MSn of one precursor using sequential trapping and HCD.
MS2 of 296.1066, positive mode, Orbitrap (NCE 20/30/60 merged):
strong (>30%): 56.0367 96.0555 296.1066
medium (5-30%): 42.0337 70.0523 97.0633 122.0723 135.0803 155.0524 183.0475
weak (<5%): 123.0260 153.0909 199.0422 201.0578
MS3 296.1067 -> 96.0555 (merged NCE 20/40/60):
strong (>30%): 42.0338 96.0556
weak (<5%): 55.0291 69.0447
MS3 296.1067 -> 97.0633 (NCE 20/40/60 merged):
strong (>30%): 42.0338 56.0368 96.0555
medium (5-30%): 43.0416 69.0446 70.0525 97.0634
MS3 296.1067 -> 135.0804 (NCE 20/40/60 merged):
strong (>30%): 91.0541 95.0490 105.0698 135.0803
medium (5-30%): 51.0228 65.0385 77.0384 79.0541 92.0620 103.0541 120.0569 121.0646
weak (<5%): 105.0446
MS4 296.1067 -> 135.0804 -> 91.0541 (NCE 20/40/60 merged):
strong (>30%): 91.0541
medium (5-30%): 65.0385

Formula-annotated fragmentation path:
C13H18N3O3S+ -(C9H12O3S)-> C4H6N3+
C13H18N3O3S+ -(C9H11O3S)-> C4H7N3+
C13H18N3O3S+ -(C4H7N3O2S)-> C9H11O+ -(C2H4O)-> C7H7+
ADDUCT: [M+H]+
FORMULA: C13H17N3O3S
SMILES: COc1cc(C)c(S(=O)(=O)Nc2cn[nH]c2C)cc1C
